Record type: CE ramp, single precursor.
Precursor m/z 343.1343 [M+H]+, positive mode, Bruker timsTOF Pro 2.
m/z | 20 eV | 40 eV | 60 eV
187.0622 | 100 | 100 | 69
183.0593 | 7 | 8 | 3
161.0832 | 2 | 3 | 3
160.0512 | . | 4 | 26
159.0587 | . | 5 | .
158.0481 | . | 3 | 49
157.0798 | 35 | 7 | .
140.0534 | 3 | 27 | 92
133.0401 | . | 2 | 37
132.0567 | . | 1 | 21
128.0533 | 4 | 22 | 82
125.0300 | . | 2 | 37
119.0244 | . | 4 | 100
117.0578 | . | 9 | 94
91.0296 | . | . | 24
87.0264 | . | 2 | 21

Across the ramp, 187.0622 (C9H7N4O+) is the base peak at the low end and 119.0244 (C6H3N2O+) at the high end.
{"formula": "C16H18N6OS", "smiles": "CCc1cnc(CCNC(=O)Nc2ccc(-n3cccn3)nc2)s1"}
